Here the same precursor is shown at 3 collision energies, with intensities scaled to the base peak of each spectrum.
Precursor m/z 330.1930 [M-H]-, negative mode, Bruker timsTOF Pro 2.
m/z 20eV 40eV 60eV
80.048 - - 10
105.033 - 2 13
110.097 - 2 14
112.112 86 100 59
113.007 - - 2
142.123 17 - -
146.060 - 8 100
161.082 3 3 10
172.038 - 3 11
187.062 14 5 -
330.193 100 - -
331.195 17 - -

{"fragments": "187.062 C9H7N4O-, 161.082 C8H9N4-, 142.123 C8H16NO-, 112.112 C7H14N-, 110.097 C7H12N-", "formula": "C17H25N5O2", "smiles": "Cc1nn(C)c2ncc(NC(=O)N3CCCOC(C(C)C)C3)cc12", "name": "N-{1,3-dimethyl-1H-pyrazolo[3,4-b]pyridin-5-yl}-2-(propan-2-yl)-1,4-oxazepane-4-carboxamide"}
